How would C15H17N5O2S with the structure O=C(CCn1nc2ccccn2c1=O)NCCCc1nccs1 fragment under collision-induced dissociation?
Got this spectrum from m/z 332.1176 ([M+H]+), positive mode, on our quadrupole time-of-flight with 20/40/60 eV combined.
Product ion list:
# <5%
98.006	94.053	78.035
# 5-30%
197.075	148.051	93.045	179.064
# >30%
136.051	126.038	332.118	190.062
